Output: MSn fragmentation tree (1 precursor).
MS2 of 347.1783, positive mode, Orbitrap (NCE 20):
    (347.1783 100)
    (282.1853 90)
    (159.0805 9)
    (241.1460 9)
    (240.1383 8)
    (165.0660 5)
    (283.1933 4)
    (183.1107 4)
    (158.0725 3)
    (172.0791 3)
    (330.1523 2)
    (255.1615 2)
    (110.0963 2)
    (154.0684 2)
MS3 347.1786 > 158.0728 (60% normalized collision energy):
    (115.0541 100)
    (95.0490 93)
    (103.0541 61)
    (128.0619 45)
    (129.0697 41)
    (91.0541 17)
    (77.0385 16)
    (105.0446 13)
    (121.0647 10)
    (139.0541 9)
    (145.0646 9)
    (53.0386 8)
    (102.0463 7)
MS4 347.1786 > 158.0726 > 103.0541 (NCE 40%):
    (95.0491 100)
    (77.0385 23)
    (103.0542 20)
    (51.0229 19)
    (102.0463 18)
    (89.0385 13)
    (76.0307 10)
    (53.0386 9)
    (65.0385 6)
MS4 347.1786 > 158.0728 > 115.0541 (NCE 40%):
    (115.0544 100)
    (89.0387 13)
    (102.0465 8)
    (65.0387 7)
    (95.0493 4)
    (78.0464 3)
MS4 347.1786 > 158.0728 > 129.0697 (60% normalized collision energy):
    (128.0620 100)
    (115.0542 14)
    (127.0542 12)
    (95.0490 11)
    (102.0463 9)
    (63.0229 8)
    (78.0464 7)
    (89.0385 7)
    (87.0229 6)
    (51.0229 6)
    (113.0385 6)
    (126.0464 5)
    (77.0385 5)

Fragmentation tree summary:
C19H27N2O2S+ -(C8H17N2OS)-> C11H10O+ -(C3H3O)-> C8H7+
C19H27N2O2S+ -(C8H17N2OS)-> C11H10O+ -(C2H3O)-> C9H7+
C19H27N2O2S+ -(C8H17N2OS)-> C11H10O+ -(CHO)-> C10H9+
{"adduct": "[M+H]+", "formula": "C19H26N2O2S", "smiles": "N=S1(=O)CCCC2(CCCN2C(=O)c2cccc(C3CCC3)c2)C1"}
